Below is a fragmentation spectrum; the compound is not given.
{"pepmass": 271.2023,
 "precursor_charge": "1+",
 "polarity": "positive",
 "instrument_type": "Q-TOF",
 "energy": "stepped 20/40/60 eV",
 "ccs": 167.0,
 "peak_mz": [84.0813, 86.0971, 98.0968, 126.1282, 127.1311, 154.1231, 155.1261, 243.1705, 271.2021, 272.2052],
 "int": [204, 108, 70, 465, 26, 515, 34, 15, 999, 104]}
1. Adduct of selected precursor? [M+H]+
2. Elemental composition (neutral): C14H26N2O3
3. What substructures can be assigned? ester, amide, tertiary amine, piperidine
4. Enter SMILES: C(=O)(C1CCCN(CCC)C1)N(C)CC(=O)OCC
